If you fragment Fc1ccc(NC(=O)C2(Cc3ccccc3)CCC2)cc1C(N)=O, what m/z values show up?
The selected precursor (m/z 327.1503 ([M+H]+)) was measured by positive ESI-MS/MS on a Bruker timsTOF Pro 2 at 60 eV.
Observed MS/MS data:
91.0544 100 C7H7+
110.0402 4 C6H5FN+
115.0547 13 C9H7+
117.0700 13 C9H9+
128.0622 4 C10H8+
129.0695 3 C10H9+
135.0481 4
191.0727 5
Collision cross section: 176.1
